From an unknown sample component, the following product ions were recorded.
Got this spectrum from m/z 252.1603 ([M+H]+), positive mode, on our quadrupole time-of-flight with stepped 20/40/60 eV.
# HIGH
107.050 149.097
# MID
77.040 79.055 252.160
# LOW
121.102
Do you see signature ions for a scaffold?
77.040 = phenyl
State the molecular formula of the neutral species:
C14H21NO3
How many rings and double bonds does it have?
5
Which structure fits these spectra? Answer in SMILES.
CC(C(=O)O)N(C)Cc1cccc(OC(C)C)c1
